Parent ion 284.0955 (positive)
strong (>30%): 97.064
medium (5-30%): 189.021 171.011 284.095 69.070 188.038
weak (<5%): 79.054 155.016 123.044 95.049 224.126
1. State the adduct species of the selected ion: [M+H]+
2. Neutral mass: 283.0878
3. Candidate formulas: C13H17NO4S (+1.4 ppm), C13H15ClFN3O (-1.9 ppm), C11H19F2NOS2 (+2.2 ppm), C14H10FN5O (+4.5 ppm); 13 CHNOPSFCl formulas within 5 ppm
4. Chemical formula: C13H17NO4S
5. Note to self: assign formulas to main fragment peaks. 171.011 C7H7O3S+, 97.064 C6H9O+, 69.070 C5H9+
6. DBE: 6
7. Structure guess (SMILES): COc1ccccc1S(=O)(=O)NC(=O)C1CC1(C)C
8. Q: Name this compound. (1S)-N-(2-methoxybenzenesulfonyl)-2,2-dimethylcyclopropane-1-carboxamide
9. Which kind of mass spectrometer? Orbitrap ID-X
10. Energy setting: NCE 15%
